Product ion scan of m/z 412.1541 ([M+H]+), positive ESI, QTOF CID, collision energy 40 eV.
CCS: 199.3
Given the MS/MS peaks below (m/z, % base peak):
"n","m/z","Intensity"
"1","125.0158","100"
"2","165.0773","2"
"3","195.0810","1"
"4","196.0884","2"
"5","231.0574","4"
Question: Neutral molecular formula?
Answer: C21H22ClN5O2
Question: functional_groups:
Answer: methoxy, urea, benzene ring, aryl chloride
Question: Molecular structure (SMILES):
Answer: COc1ccccc1C(NC(=O)N1CCn2nc(C)nc2C1)c1ccccc1Cl
